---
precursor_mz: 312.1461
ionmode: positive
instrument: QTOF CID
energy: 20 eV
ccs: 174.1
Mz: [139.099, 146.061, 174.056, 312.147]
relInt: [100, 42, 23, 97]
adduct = [M+H]+
candidate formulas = C16H17N5O2 (+1.9 ppm), C8H18F5N5O2 (+2.4 ppm), C15H22ClN3O2 (-4.0 ppm), C8H22ClN9S (-6.2 ppm), C9H22N5O5P (+9.5 ppm); 29 CHNOPSFCl formulas within 10 ppm
formula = C16H17N5O2
name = N-(5-cyclopropyl-4-methyl-4H-1,2,4-triazol-3-yl)-2-(1-oxo-2,3-dihydro-1H-isoindol-2-yl)acetamide
smiles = Cn1c(NC(=O)CN2Cc3ccccc3C2=O)nnc1C1CC1
